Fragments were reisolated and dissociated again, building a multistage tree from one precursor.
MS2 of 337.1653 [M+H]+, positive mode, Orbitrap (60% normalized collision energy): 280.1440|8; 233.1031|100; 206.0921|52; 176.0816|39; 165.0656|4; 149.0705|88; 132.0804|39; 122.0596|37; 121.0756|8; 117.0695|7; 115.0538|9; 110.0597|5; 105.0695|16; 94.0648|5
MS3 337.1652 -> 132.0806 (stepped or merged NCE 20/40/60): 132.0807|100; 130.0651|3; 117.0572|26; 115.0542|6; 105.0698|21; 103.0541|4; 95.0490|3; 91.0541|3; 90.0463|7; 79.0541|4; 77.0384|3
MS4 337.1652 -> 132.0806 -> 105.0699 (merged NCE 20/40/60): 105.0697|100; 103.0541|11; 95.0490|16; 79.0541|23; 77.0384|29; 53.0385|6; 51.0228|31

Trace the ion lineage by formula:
C19H21N4O2+ -(C10H11N3O2)-> C9H10N+ -(CHN)-> C8H9+
FORMULA: C19H20N4O2
SMILES: Cc1cnc2c(c1N1CCc3ccccc3C1)c(=O)n(C)c(=O)n2C
